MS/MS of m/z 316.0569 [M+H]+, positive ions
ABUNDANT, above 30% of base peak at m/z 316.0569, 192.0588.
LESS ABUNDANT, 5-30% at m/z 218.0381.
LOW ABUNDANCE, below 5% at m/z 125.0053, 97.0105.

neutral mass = 315.0500
candidate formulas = C12H9ClF3N5 (-0.7 ppm), C15H13N3OS2 (-1.2 ppm), C7H15ClFN7S2 (-2.1 ppm), C8H10FN9S2 (+3.7 ppm), C9H10ClF4N5O (-4.4 ppm); 38 CHNOPSFCl formulas within 5 ppm
formula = C15H13N3OS2
precursor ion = C15H14N3OS2+
fragments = 218.0381 C10H8N3OS+; 192.0588 C9H10N3S+; 125.0053 C6H5OS+
groups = amide; benzene ring; thiophene
smiles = O=C(Cc1cccs1)Nc1nnc(Cc2ccccc2)s1
instrument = Orbitrap ID-X
collision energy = 20% (normalized)
